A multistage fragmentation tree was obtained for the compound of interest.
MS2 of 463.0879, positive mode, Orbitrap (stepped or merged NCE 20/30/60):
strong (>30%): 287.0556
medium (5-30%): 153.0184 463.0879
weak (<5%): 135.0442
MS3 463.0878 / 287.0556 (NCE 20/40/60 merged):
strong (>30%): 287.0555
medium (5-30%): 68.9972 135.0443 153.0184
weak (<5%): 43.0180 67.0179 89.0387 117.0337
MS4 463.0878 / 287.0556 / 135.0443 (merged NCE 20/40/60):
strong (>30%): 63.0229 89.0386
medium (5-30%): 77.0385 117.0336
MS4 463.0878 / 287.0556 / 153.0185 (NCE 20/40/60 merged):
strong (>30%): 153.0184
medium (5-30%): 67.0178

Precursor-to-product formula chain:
C21H19O12+, minus C6H8O6 gives C15H11O6+, minus C7H4O4 gives C8H7O2+
Adduct: [M+H]+. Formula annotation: C21H18O12. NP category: Shikimates and Phenylpropanoids / Flavonoids / Flavones. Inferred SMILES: O=C(O)C1OC(Oc2cc(O)c3c(=O)cc(-c4ccc(O)c(O)c4)oc3c2)C(O)C(O)C1O. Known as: Luteolin-7-glucuronide. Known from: Cynara cardunculus, Sonchus arvensis, Tanacetum parthenium, Origanum vulgare, among others.
